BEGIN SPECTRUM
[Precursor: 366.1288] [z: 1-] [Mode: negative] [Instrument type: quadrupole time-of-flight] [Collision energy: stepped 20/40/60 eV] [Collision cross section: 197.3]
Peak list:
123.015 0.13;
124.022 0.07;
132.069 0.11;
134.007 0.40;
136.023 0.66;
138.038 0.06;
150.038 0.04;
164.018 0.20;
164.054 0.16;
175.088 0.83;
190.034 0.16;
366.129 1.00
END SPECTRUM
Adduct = [M-H]-
Formula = C20H21N3O2S
Smiles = C1CSc2ccccc2N1CC(=O)Nc1ccc2c(c1)CCN2C(C)=O
